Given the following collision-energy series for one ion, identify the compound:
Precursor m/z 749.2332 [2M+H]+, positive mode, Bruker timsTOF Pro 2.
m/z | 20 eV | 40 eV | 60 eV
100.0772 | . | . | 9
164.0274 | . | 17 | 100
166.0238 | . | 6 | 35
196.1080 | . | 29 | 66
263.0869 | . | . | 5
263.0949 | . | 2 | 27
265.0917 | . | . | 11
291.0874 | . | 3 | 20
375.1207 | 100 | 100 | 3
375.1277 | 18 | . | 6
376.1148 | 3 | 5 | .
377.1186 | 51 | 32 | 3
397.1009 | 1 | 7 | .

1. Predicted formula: C18H19ClN4O3
2. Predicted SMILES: COC1CC(c2nnc(C)o2)N(C(=O)Cn2ccc3ccc(Cl)cc32)C1
3. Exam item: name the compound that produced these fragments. 2-(6-chloro-1H-indol-1-yl)-1-[(2R,4S)-4-methoxy-2-(5-methyl-1,3,4-oxadiazol-2-yl)pyrrolidin-1-yl]ethan-1-one
